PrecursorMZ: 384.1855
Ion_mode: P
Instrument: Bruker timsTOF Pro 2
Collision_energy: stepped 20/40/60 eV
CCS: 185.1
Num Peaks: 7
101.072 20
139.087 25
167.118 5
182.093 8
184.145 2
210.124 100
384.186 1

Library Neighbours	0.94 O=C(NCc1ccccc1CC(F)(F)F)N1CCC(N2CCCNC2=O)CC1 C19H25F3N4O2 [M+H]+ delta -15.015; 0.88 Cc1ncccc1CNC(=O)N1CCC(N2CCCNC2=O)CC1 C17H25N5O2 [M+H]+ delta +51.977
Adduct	[M+H]+
Candidate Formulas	C17H23F2N5O3 (+3.5 ppm), C11H25N7O8 (+4.6 ppm), C12H26FN7O4S (+8.1 ppm), C17H29N5OS2 (-8.2 ppm); 64 CHNOPSFCl formulas within 10 ppm
Formula	C17H23F2N5O3
Fragments	167.118 C9H15N2O+, 101.072 C4H9N2O+
Rdbe	8
Smiles	N1(C(=O)Nc2cccnc2OCC(F)F)CCC(N2CCCNC2=O)CC1
Name	N-[2-(2,2-difluoroethoxy)pyridin-3-yl]-4-(2-oxo-1,3-diazinan-1-yl)piperidine-1-carboxamide
